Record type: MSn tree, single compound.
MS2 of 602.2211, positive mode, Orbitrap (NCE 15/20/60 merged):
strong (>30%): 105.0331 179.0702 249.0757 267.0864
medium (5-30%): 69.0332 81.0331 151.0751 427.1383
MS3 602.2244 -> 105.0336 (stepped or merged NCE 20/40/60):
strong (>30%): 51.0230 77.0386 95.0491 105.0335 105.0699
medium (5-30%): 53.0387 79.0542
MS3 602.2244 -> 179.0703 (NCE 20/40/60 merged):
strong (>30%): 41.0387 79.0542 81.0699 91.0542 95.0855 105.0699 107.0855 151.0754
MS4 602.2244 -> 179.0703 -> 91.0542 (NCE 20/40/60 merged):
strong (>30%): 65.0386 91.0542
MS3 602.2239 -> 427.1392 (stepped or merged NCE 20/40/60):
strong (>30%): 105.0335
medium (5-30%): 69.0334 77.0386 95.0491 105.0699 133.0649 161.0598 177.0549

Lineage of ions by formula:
C30H36NO12+ -(C23H31NO11)-> C7H5O+
C30H36NO12+ -(C20H25NO9)-> C10H11O3+ -(C3H4O3)-> C7H7+
C30H36NO12+ -(C7H13NO4)-> C23H23O8+
1. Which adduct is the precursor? [M+NH4]+
2. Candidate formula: C30H32O12
3. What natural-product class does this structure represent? Terpenoids; Monoterpenoids
4. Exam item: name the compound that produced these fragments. Benzoylpaeoniflorin
5. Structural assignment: CC12CC3(O)OC(O1)C1(COC(=O)c4ccccc4)C3CC21OC1OC(COC(=O)c2ccccc2)C(O)C(O)C1O
